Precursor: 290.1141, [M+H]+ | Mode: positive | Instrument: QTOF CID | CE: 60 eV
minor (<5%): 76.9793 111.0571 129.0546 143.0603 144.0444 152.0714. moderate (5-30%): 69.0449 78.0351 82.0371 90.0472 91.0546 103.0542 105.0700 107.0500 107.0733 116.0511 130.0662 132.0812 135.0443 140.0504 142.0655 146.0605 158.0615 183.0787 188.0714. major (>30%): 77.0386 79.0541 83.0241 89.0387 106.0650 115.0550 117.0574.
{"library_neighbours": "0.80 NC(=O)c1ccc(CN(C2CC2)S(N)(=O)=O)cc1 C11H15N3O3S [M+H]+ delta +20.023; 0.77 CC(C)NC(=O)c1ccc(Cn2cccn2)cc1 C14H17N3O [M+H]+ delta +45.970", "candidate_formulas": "C14H15N3O4 (+2.0 ppm), C13H20ClNO4 (-4.4 ppm), C13H18F2NO2P (+8.7 ppm); 33 CHNOPSFCl formulas within 10 ppm", "formula": "C14H15N3O4", "fragments": "106.0650 C7H8N+; 89.0387 C7H5+; 83.0241 C3H3N2O+; 79.0541 C6H7+; 77.0386 C6H5+", "smiles": "Cc1noc(CCC(=O)Nc2cccc(CC(=O)O)c2)n1"}
